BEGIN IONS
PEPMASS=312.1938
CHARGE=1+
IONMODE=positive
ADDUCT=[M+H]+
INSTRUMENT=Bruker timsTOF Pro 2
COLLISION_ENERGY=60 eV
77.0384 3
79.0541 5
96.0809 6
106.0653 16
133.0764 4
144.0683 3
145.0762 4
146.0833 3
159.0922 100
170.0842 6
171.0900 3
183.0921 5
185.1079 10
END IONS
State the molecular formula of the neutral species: C16H21N7. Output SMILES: n1nc(CN2CCCC(c3nc4cc(C)ccc4[nH]3)C2)n(C)n1.
